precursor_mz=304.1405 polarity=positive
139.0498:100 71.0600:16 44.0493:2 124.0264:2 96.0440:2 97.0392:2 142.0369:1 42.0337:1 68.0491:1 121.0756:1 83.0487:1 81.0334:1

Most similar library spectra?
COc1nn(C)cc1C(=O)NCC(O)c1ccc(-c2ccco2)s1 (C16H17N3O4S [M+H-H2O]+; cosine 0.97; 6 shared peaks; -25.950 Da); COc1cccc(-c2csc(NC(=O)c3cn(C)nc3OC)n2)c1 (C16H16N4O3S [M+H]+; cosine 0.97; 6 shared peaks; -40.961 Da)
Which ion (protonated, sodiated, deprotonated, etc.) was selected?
[M+H]+
Formulas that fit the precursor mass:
C14H17N5O3 (+0.3 ppm), C11H21ClF3N3O (+2.3 ppm), C7H23ClN7O2P (-2.4 ppm), C10H21F3N3O2P (+2.9 ppm), C8H23Cl2N7O (-2.9 ppm); 14 CHNOPSFCl formulas within 5 ppm
Composition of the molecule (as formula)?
C14H17N5O3
Q: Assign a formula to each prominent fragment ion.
139.0498 C6H7N2O2+, 71.0600 C3H7N2+
Structure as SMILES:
COc1nn(C)cc1C(=O)N1CCC(Oc2cccnn2)C1
Instrument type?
Orbitrap ID-X
Collision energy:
NCE 60%
